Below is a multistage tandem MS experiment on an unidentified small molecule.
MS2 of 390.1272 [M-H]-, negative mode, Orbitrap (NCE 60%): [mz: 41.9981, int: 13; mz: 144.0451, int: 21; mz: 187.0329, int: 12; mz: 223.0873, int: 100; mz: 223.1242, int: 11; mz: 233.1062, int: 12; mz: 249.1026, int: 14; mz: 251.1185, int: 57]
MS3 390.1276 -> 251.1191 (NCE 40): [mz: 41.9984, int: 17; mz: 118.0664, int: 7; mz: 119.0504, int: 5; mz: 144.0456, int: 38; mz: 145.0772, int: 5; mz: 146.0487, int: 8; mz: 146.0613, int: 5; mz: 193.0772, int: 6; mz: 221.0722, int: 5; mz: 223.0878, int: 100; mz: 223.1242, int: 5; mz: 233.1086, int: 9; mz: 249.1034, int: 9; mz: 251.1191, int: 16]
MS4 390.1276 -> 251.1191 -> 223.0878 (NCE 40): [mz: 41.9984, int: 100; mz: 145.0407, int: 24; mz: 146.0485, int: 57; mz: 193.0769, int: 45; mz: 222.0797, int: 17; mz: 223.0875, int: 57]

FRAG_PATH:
C22H20N3O2S- -(C6H5NOS)-> C16H15N2O- -(C2H4)-> C14H11N2O-
Q: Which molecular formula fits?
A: C22H21N3O2S
Q: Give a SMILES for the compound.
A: O=C(NCc1cccs1)Nc1ccc2c(c1)N(C(=O)c1ccccc1)CCC2
